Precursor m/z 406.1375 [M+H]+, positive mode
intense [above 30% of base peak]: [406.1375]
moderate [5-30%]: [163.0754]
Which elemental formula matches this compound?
C20H18F3N3O3
Connectivity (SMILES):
O=C(Cn1c(C(F)(F)F)nc2ccccc21)NCc1ccc2c(c1)OCCCO2
Chemical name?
N-[(3,4-DIHYDRO-2H-1,5-BENZODIOXEPIN-7-YL)METHYL]-2-[2-(TRIFLUOROMETHYL)-1H-1,3-BENZODIAZOL-1-YL]ACETAMIDE
Instrument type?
Orbitrap ID-X
Which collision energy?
20% (normalized)
